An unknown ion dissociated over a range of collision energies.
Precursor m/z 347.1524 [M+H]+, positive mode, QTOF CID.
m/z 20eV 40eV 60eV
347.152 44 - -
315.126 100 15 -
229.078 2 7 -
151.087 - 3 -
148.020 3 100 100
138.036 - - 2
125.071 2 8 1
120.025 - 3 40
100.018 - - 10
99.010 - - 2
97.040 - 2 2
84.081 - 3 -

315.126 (C16H16FN4O2+) rules the low-energy spectrum, and 148.020 (C8H3FNO+) rules the high-energy one.
{"fragments": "315.126 C16H16FN4O2+; 148.020 C8H3FNO+; 120.025 C7H3FN+", "formula": "C17H19FN4O3", "smiles": "N1(C(=O)c2ccc(F)c(C#N)c2)CCC2C(C1)NC(=O)N2CCOC"}
